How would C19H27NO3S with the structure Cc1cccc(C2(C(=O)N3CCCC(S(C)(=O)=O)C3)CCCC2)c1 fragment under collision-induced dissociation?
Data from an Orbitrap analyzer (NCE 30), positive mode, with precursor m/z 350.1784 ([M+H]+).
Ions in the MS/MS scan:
67.0542 / 4 "C5H7+", 105.0699 / 8 "C8H9+", 159.1167 / 100 "C12H15+", 164.0739 / 19 "C6H14NO2S+"
